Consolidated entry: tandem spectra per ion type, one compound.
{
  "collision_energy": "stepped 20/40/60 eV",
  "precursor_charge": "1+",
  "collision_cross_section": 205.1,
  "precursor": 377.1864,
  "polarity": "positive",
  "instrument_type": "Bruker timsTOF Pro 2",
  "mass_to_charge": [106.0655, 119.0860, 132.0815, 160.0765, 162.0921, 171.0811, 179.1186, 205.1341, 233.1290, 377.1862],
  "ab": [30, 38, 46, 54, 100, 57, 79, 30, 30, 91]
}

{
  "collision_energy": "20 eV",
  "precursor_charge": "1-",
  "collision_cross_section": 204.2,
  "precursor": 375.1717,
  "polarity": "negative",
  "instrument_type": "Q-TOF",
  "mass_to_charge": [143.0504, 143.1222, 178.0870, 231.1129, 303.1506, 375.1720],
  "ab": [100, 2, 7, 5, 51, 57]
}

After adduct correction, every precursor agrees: 376.1791 from 377.1864 as [M+H]+, 376.1790 from 375.1717 as [M-H]-.
Q: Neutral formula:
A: C23H24N2O3
Q: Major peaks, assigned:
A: from the [M-H]- precursor, 303.1506 C20H19N2O-, 231.1129 C13H15N2O2-, 178.0870 C10H12NO2-, 143.0504 C10H7O-
Q: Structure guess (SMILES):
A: c12ccccc1cccc2OC(C)C(=O)Nc1ccc(CC(=O)N(C)C)cc1
